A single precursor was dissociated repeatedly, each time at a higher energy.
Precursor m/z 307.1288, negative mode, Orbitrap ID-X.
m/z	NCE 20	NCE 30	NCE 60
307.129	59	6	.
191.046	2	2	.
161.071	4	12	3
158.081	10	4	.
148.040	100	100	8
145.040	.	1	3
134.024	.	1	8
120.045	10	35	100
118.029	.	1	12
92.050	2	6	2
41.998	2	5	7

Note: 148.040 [C8H6NO2-] is the top peak at low CE, replaced by 120.045 [C7H6NO-] once the energy is high.
{"adduct": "[M-H]-", "formula": "C15H20N2O5", "smiles": "COCCC(C)(O)CNC(=O)Cn1c(=O)oc2ccccc21"}
